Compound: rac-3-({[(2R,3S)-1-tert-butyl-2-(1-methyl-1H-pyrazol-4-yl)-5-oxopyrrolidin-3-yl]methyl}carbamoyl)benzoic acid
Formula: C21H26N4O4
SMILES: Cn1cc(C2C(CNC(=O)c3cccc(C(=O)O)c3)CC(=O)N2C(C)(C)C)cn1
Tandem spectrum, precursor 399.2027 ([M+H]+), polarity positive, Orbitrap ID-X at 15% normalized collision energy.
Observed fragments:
peak|m/z|intensity|Annotation
1|84.0808|8|C5H10N+
2|166.0977|4|C8H12N3O+
3|178.0978|56|C9H12N3O+
4|208.1447|3|C11H18N3O+
5|222.1604|19|C12H20N3O+
6|234.1605|100|C13H20N3O+
7|399.2028|6|C21H27N4O4+
